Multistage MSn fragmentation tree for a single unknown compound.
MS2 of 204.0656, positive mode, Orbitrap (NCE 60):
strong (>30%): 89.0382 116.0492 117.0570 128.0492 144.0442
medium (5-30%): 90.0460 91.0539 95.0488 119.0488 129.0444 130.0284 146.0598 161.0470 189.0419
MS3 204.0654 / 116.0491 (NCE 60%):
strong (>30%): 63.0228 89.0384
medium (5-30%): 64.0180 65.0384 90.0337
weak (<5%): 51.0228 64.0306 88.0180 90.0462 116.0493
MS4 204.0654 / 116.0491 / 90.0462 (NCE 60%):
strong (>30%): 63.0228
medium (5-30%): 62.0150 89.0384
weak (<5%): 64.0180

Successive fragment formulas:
C11H10NO3+, minus C3H4O3 gives C8H6N+, minus CN gives C7H6+
{"adduct": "[M+H]+", "formula": "C11H9NO3", "class": "Organoheterocyclic compounds / Quinolines and derivatives", "smiles": "n1c(OC)cc(C(=O)O)c2ccccc12"}
